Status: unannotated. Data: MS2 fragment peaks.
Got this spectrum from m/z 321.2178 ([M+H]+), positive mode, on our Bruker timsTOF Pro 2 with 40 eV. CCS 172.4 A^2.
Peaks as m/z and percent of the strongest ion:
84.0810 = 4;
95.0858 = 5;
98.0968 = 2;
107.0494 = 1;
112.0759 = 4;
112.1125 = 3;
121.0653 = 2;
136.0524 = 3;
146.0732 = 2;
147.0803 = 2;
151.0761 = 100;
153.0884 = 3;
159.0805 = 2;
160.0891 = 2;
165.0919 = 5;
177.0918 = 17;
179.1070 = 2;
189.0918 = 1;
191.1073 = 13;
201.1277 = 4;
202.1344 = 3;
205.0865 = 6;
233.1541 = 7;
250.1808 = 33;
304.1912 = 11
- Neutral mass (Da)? 320.2100
- Write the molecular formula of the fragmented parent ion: C18H29N2O3+
- Label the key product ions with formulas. 304.1912 C18H26NO3+; 250.1808 C15H24NO2+; 191.1073 C12H15O2+; 177.0918 C11H13O2+; 151.0761 C9H11O2+
- Which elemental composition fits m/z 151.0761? C9H11O2+
- Which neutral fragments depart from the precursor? H3N (ammonia) to 304.1912
- Elemental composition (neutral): C18H28N2O3
- Which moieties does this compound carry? amide, methoxy, primary amine, benzene ring, piperidine
- Annotated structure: COc1ccc(CCC2CCCCN2C(=O)CCN)cc1OC
- Exam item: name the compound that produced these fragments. 3-amino-1-{2-[2-(3,4-dimethoxyphenyl)ethyl]piperidin-1-yl}propan-1-one
